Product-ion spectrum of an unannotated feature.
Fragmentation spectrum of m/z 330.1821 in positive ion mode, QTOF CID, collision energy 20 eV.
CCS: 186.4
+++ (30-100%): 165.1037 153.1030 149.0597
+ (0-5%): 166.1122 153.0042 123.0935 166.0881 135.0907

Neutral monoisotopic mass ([M+H]+): 330.1821 - 1.0073 = 329.1748 Da
Accurate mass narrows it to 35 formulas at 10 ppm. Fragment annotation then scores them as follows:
C15H24FN3O4 -0.8 ppm, 99%
C18H23N3O3 +2.7 ppm, 99%
C15H27N3O3S -7.6 ppm, 99%
C13H21F2N7O -8.3 ppm, 99%
Tied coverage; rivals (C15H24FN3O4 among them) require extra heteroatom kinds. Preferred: C18H23N3O3, +2.7 ppm, RDBE 9.
Top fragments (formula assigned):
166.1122 C9H14N2O+, loss of C9H10NO2
165.1037 C9H13N2O+, loss of C9H11NO2
153.1030 C8H13N2O+, loss of C10H11NO2
149.0597 C9H9O2+, loss of C9H15N3O
Likely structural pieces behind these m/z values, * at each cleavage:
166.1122 *CC1CCOC1c1cnn(C)c1
165.1037 *CC1CCOC1c1cnn(C)c1
153.1030 *C1CCOC1c1cnn(C)c1
149.0597 *C(=O)c1ccc(OC)cc1C
Verdict: COc1ccc(C(=O)NCC2CCOC2c2cnn(C)c2)c(C)c1 (formula C18H23N3O3).
Note: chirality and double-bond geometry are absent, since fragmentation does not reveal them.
